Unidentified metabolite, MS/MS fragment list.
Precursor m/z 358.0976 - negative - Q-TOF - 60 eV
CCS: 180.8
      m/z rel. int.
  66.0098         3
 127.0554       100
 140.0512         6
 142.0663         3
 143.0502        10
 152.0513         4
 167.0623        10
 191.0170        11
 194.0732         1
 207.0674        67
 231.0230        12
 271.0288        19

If [M-H]- is correct, the neutral compound is 358.0976 + 1.0073 = 359.1049 Da.
Of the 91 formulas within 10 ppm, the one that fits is C16H17N5O3S (-0.9 ppm, RDBE 11).
Breaking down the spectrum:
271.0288 C12H7N4O2S-, loss of C4H9NO
191.0170 C10H7O2S-, loss of C6H9N5O
127.0554 C10H7-, loss of C6H9N5O3S
66.0098 C2N3-, loss of C14H16N2O3S
Output: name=N,N-dimethyl-2-[3-(naphthalene-1-sulfonamido)-1H-1,2,4-triazol-1-yl]acetamide; formula=C16H17N5O3S; smiles=CN(C)C(=O)Cn1cnc(NS(=O)(=O)c2cccc3ccccc23)n1
